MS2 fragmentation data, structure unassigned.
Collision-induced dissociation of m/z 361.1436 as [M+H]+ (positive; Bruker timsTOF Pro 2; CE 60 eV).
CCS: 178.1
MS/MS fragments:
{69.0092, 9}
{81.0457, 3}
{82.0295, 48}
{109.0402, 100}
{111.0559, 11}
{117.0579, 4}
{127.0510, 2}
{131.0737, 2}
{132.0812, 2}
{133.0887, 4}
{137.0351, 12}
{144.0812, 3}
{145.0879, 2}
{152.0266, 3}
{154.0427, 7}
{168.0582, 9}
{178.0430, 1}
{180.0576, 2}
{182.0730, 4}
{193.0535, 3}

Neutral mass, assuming [M+H]+: 361.1436 - 1.0073 = 360.1363 Da.
Taking C18H21ClN4O2 from the 92 candidates at 10 ppm (+2.8 ppm error, RDBE 10).
Explaining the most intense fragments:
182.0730 C10H13ClN+, loss of C8H9N3O2
168.0582 C9H11ClN+, loss of C9H11N3O2
154.0427 C8H9ClN+, loss of C10H13N3O2
137.0351 C6H5N2O2+, loss of C12H17ClN2
133.0887 C9H11N+, loss of C9H11ClN3O2
117.0579 C8H7N+, loss of C10H15ClN3O2
111.0559 C5H7N2O+, loss of C13H15ClN2O
109.0402 C5H5N2O+, loss of C13H17ClN2O
82.0295 C4H4NO+, loss of C14H18ClN3O
Which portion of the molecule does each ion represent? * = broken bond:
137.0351 *C(=O)Cn1cccnc1=O
111.0559 *Cn1cccnc1=O
109.0402 *Cn1cccnc1=O
Matched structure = 1-{2-[4-(3-chloro-2-methylphenyl)-1,4-diazepan-1-yl]-2-oxoethyl}-1,2-dihydropyrimidin-2-one, C18H21ClN4O2, Cc1c(Cl)cccc1N1CCCN(C(=O)Cn2cccnc2=O)CC1
